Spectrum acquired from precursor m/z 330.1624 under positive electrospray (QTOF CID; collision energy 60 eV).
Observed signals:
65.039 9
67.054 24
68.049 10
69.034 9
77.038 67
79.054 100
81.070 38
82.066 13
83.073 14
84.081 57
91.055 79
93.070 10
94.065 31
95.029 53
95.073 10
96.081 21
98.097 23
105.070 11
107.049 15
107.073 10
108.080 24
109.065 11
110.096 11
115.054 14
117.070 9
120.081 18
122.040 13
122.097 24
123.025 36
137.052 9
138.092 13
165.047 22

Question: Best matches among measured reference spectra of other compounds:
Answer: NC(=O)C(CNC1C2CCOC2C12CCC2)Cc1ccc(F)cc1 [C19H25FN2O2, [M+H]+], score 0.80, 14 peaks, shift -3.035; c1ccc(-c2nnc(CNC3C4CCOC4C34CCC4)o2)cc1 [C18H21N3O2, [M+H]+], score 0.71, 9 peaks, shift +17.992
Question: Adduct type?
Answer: [M+H]+
Question: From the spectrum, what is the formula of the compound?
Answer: C18H20FN3O2
Question: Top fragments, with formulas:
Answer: 95.029 C6H4F+, 94.065 C6H8N+, 91.055 C7H7+, 84.081 C5H10N+, 81.070 C6H9+, 79.054 C6H7+, 77.038 C6H5+, 67.054 C5H7+
Question: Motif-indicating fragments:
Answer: 77.038 = phenyl
Question: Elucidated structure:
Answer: Fc1cccc(-c2nnc(CNC3C4CCOC4C34CCC4)o2)c1
Question: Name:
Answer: N-{[5-(3-fluorophenyl)-1,3,4-oxadiazol-2-yl]methyl}-4-oxaspiro[bicyclo[3.2.0]heptane-6,1'-cyclobutan]-7-amine
